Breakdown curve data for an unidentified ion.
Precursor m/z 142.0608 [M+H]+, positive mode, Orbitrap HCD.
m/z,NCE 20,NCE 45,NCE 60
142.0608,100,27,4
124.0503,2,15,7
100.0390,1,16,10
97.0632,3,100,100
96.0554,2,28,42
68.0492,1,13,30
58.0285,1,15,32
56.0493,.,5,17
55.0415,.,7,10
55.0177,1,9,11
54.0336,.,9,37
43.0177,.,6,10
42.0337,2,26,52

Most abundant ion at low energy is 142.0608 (C5H8N3O2+); at high energy it is 97.0632 (C4H7N3+).
Fragments	124.0503 C5H6N3O+, 97.0632 C4H7N3+, 96.0554 C4H6N3+
Formula	C5H7N3O2
Smiles	Cn1nncc1CC(=O)O
